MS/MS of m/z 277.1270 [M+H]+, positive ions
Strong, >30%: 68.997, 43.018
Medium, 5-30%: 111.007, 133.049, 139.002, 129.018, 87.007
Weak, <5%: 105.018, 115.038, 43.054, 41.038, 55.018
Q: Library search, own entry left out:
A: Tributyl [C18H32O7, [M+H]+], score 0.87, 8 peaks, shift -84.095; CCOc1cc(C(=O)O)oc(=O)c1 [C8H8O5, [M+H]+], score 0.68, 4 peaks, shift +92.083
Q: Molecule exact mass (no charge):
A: 276.1209
Q: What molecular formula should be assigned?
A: C12H20O7
Q: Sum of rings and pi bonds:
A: 3
Q: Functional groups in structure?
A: ester, alcohol
Q: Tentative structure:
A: CCOC(=O)CC(O)(CC(=O)OCC)C(=O)OCC
Q: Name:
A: Triethyl
Q: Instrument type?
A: Orbitrap ID-X
Q: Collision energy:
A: NCE 60%
